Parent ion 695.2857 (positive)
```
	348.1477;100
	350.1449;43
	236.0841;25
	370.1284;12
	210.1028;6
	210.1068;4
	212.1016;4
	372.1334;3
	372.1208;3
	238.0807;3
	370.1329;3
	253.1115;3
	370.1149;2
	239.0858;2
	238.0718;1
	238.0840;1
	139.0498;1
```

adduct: [2M+H]+
formula: C18H22ClN3O2
smiles: CC1(c2ccc(Cl)cc2)CCN(C(=O)NCc2cc(C)no2)CC1
name: 4-(4-chlorophenyl)-4-methyl-N-[(3-methyl-1,2-oxazol-5-yl)methyl]piperidine-1-carboxamide
instrument: Bruker timsTOF Pro 2
collision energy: 40 eV
ccs: 254.0
